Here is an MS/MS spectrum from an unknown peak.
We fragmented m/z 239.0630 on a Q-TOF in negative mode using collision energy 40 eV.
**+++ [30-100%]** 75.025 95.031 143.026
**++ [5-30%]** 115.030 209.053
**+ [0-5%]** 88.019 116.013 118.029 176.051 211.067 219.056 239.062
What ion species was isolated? [M-H]-
Candidate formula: C14H9FN2O
Elucidated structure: N#Cc1cccc(NC(=O)c2cccc(F)c2)c1
